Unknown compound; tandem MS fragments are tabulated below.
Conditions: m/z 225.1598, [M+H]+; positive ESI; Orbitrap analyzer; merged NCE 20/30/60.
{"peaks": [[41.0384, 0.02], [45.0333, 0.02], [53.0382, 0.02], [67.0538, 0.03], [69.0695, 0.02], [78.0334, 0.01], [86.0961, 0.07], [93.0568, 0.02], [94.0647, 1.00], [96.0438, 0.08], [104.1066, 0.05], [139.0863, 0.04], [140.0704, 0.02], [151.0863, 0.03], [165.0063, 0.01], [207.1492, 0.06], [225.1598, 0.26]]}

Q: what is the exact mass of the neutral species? 224.1525. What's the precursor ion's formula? C12H21N2O2+. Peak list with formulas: 207.1492 C12H19N2O+, 151.0863 C8H11N2O+, 139.0863 C7H11N2O+, 104.1066 C5H14NO+, 96.0438 C5H6NO+, 94.0647 C6H8N+, 86.0961 C5H12N+, 67.0538 C5H7+. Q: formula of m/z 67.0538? C5H7+. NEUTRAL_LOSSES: H2O (water) to 207.1492. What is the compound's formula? C12H20N2O2. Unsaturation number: 4. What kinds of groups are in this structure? amide; alcohol. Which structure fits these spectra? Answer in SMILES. CC(C)C(CO)NC(=O)C(C)n1cccc1.
